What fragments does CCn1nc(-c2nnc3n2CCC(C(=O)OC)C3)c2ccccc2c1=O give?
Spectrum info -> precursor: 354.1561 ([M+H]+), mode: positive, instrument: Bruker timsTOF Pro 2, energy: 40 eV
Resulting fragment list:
strong (>30%): 266.1040 294.1359 354.1572
medium (5-30%): 326.1259
weak (<5%): 130.0294 137.0605 198.0671 237.0896 238.0978 251.0929 264.0882 269.1164 294.1001 297.1115
